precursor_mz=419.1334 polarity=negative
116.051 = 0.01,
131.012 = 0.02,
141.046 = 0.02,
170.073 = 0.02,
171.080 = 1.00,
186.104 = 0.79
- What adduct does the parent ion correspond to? [M+HCOO]-
- Neutral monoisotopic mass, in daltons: 374.1354
- Chemical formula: C19H17F3N4O
- Precursor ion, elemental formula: C20H18F3N4O3-
- Fragment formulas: 186.104 C11H12N3-, 171.080 C10H9N3-
- Interpret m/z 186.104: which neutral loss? C9H6F3NO3
- Structure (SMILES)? Cc1nn(C)c(NC(=O)NCc2cc(F)c(F)c(F)c2)c1-c1ccccc1
- MS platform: Orbitrap ID-X
- Collision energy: NCE 60%
